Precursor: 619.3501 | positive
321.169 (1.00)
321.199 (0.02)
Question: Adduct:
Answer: [2M+Na]+
Question: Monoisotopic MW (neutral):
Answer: 298.1794
Question: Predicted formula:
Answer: C17H22N4O
Question: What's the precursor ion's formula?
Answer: C34H44N8NaO2+
Question: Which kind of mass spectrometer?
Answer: Bruker timsTOF Pro 2
Question: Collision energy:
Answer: 20/40/60 eV combined
Question: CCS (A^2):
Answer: 273.3
